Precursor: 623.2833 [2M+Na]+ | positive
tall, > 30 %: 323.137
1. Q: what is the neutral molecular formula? C17H20N2O3
2. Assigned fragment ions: 323.137 C17H20N2NaO3+
3. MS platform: Bruker timsTOF Pro 2
4. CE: stepped 20/40/60 eV
5. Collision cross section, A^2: 239.8
